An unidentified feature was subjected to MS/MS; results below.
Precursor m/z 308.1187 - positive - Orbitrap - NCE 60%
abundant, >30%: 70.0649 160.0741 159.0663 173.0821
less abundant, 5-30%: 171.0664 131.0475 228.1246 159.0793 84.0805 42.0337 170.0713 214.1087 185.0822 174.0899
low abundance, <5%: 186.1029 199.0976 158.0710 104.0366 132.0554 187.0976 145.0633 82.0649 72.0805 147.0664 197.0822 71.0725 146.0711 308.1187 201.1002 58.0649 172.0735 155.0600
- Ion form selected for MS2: [M+H]+
- What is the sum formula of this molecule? C13H17N5O2S
- Deduced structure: CN(C1CCN(c2ncnc3ncccc23)C1)S(C)(=O)=O
